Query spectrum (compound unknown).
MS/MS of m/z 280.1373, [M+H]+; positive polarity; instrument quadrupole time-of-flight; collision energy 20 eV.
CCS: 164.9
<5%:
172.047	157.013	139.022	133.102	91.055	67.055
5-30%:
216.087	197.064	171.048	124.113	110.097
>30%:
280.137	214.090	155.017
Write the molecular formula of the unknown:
C15H21NO2S
Functional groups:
secondary amine, benzene ring
Tentative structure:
Cc1ccc(S(=O)(=O)CC(C)NC2CC=CC2)cc1
